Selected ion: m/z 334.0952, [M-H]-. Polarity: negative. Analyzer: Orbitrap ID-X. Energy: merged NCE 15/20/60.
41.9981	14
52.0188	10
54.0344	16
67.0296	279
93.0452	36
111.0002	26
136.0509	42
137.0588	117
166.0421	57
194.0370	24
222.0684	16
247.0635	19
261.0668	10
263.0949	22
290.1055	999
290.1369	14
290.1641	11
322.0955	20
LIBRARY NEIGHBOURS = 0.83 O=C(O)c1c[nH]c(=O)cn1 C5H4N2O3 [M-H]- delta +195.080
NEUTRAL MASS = 335.1037
CANDIDATE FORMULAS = C8H22ClN5O5S (-1.6 ppm), C16H18ClN3O3 (-3.6 ppm), C12H14ClN9O (+4.5 ppm); 35 CHNOPSFCl formulas within 5 ppm
FORMULA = C16H18ClN3O3
PRECURSOR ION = C16H17ClN3O3-
FRAGMENTS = 290.1055 C15H17ClN3O-, 166.0421 C9H9ClN-, 137.0588 C6H7N3O-, 136.0509 C6H6N3O-, 93.0452 C5H5N2-, 67.0296 C3H3N2-
RDBE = 9
SMILES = CCC(NC(=O)C(C)n1cccn1)(C(=O)O)c1ccc(Cl)cc1
